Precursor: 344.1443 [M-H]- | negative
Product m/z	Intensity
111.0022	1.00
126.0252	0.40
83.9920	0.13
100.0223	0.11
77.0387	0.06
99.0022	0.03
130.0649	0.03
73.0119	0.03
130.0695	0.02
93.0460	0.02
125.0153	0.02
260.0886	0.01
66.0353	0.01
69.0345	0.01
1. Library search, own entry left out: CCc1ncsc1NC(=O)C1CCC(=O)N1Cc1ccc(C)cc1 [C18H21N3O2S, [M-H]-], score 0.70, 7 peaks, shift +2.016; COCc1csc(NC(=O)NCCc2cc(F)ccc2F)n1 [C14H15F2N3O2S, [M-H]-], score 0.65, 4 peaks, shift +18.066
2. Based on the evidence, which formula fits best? C18H23N3O2S
3. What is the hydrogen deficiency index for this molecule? 9
4. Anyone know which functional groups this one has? amide, alcohol, tertiary amine, benzene ring, piperidine, thiazole
5. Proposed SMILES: CCc1ncsc1NC(=O)C(c1ccccc1)N1CCC(O)CC1
6. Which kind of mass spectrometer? Bruker timsTOF Pro 2
7. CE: 60 eV
8. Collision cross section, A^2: 187.7
